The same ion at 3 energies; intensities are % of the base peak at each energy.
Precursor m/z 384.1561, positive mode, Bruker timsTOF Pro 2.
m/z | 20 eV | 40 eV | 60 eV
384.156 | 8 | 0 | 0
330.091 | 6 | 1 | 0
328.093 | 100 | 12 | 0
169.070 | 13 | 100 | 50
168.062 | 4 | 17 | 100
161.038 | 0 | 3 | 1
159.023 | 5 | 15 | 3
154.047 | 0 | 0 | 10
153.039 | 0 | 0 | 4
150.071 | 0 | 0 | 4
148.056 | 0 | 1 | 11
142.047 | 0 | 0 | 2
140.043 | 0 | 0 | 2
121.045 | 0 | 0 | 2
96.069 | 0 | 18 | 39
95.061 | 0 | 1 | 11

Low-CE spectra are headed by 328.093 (C14H16F2N3O2S+); high-CE spectra are headed by 168.062 (C9H8F2N+).
ADDUCT: [M+H]+
FORMULA: C18H23F2N3O2S
SMILES: CC(C)(C)n1nc(C)c(S(=O)(=O)N2CCCc3ccc(F)c(F)c32)c1C
NAME: 1-[(1-tert-butyl-3,5-dimethyl-1H-pyrazol-4-yl)sulfonyl]-7,8-difluoro-1,2,3,4-tetrahydroquinoline
